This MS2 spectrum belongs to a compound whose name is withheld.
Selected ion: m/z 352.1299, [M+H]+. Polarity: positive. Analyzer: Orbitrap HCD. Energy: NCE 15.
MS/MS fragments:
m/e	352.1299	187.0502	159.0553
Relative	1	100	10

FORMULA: C19H17N3O4
GROUPS: carboxylic acid; amide; benzene ring
SMILES: O=C(Cn1ncc2ccccc2c1=O)NC(Cc1ccccc1)C(=O)O
